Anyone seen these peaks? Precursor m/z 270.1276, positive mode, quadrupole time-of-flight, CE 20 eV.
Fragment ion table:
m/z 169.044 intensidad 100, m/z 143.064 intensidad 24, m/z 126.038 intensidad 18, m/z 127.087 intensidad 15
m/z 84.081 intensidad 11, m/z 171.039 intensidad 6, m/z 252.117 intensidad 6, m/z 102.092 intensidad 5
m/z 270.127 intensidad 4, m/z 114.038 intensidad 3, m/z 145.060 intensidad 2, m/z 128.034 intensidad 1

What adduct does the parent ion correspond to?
[M+H]+
Formula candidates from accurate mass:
C12H19N3O2S (+2.0 ppm), C10H21FNO4P (+4.1 ppm), C11H24ClNO2S (-4.8 ppm); 18 CHNOPSFCl formulas within 10 ppm
Composition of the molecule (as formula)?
C12H19N3O2S
Label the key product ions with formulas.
169.044 C7H9N2OS+, 143.064 C6H11N2S+, 126.038 C6H8NS+
Double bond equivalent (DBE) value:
5
Deduced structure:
Cc1cnc(CCNC(=O)NCC(O)C2CC2)s1
